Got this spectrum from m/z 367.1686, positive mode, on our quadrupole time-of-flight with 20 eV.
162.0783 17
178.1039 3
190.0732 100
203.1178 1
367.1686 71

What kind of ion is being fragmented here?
[M+H]+
Empirical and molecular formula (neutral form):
C19H19FN6O
Precursor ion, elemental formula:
C19H20FN6O+
Major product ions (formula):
190.0732 C8H8N5O+
Lost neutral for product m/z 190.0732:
C11H12FN
Sum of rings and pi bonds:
13
What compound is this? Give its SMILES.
CN(CC(=O)N1CC=C(c2ccccc2F)CC1)c1ncnc2nc[nH]c12
